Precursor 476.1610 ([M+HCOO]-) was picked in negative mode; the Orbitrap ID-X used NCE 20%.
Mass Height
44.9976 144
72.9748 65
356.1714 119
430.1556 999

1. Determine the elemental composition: C20H25N5O4S
2. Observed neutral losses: CH2O2 (formic acid from the adduct) to 430.1556
3. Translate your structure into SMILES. Cn1c(=O)c2c(SCC(=O)NCc3ccco3)nc(CC(C)(C)C)nc2n(C)c1=O
